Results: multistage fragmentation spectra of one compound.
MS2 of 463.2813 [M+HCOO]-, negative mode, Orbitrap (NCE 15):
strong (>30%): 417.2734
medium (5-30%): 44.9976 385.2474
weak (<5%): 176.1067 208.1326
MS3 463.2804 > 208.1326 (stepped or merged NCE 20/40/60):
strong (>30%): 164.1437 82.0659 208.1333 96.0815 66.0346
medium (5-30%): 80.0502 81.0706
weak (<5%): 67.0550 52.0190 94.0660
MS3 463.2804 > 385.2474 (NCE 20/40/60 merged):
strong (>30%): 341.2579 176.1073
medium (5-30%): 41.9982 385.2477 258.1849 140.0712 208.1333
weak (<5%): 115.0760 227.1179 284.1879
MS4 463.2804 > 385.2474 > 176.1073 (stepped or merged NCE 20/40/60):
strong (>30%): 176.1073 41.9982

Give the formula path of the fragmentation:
C25H39N2O6- -(C2H6O3)-> C23H33N2O3- -(C12H19NO2)-> C11H14NO-
Molecular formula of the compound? C24H38N2O4. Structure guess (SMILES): C(=O)(OC)C(CC(C)C)NC(=O)C(CC(C)C)NC(=O)c1ccc(C(C)(C)C)cc1.
